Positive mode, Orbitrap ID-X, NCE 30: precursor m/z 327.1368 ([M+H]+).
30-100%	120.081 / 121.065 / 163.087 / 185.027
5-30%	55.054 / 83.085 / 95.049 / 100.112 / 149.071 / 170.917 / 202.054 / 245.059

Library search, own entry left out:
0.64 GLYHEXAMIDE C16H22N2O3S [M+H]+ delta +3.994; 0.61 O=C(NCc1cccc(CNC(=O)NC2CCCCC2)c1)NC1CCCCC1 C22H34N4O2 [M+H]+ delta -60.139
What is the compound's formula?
C15H22N2O4S
What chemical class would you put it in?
Benzene and substituted derivatives / Benzenesulfonamides
Translate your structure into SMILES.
CC(O)c1ccc(S(=O)(=O)NC(=O)NC2CCCCC2)cc1
Which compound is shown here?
Hydroxyhexamide
